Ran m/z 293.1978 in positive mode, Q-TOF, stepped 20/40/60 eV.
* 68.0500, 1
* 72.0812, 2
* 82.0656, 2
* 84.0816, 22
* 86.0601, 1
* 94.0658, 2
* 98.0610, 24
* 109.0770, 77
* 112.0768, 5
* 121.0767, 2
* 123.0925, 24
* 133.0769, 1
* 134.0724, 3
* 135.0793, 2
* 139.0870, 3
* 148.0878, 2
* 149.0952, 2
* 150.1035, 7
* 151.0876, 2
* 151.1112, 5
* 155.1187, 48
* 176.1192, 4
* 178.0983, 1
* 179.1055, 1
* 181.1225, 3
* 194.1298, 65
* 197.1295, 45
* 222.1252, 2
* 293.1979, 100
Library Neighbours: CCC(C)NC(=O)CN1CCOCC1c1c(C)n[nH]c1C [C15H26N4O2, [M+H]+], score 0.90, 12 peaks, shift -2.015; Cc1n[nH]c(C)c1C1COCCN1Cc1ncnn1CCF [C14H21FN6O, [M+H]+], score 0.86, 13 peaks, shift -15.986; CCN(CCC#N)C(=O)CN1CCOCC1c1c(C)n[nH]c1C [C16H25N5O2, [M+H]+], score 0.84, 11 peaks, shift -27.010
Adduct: [M+H]+
Candidate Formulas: C12H25FN4O3 (-1.9 ppm), C15H24N4O2 (+2.0 ppm), C10H25ClN8 (+5.0 ppm), C14H28O6 (+6.6 ppm), C12H28N4O2S (-9.5 ppm); 10 CHNOPSFCl formulas within 10 ppm
Formula: C15H24N4O2
Fragments: 194.1298 C10H16N3O+, 155.1187 C8H15N2O+, 109.0770 C6H9N2+
Groups: amide, tertiary amine, morpholine, pyrazole
Smiles: Cc1n[nH]c(C)c1C1COCCN1CC(=O)N(C)C1CC1
